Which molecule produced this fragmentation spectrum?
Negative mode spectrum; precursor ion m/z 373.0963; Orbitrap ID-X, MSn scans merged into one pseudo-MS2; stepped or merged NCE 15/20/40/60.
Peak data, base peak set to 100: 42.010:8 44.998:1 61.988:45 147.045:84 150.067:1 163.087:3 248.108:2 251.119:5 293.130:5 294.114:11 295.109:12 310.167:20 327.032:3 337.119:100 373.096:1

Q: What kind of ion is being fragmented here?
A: [M+Cl]-
Q: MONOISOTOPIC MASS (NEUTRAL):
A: 338.1267
Q: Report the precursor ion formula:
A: C19H18ClN2O4-
Q: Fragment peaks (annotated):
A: 337.119 C19H17N2O4-, 295.109 C17H15N2O3-, 294.114 C18H16NO3-, 293.130 C18H17N2O2-, 251.119 C16H15N2O-, 163.087 C9H11N2O-, 147.045 C9H7O2-
Q: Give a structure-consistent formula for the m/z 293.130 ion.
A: C18H17N2O2-
Q: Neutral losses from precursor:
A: ClH (hydrogen chloride) to 337.119
Q: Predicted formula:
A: C19H18N2O4
Q: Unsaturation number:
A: 12
Q: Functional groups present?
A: lactone; amide; benzene ring
Q: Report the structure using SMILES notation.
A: CCC(=O)Nc1ccc(NC(=O)CC2OC(=O)c3ccccc32)cc1
